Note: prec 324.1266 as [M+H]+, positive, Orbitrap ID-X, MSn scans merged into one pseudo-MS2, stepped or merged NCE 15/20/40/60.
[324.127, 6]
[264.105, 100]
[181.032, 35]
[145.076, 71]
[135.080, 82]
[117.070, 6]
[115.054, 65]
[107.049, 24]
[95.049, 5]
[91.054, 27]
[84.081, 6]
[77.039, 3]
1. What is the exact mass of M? 323.1191
2. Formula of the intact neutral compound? C16H21NO4S
3. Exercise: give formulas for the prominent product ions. 264.105 C14H18NO2S+, 181.032 C9H9O2S+, 115.054 C9H7+
4. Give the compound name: 2-[1-(2,3-dihydro-1H-indene-5-sulfonyl)piperidin-2-yl]acetic acid
5. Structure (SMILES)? N1(S(=O)(=O)c2ccc3c(c2)CCC3)CCCCC1CC(=O)O
